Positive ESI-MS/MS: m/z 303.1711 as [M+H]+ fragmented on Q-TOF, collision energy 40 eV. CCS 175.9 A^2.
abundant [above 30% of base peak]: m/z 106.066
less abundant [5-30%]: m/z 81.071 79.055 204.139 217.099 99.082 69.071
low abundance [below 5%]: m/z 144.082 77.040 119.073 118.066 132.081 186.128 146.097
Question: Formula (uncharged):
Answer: C17H22N2O3
Question: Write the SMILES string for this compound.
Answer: O=C1CC(Cc2ccc(NC3CCOCC3C)cc2)C(=O)N1
